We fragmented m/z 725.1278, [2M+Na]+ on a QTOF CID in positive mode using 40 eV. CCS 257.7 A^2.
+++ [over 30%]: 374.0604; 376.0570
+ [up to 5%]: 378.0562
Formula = C17H18ClNO3S
